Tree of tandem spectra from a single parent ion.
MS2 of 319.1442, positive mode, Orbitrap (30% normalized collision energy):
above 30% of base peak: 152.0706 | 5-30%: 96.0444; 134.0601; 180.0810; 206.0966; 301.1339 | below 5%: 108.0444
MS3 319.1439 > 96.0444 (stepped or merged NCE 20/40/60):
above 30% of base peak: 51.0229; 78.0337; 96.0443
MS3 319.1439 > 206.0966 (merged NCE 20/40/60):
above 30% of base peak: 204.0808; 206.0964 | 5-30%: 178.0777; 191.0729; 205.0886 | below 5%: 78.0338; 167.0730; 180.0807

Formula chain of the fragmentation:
C20H19N2O2+ -(C15H13NO)-> C5H6NO+
C20H19N2O2+ -(C5H7NO2)-> C15H12N+
Q: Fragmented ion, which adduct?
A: [M+H]+
Q: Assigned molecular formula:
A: C20H18N2O2
Q: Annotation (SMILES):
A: OC(COc1ccccn1)Cn1c2ccccc2c2ccccc21
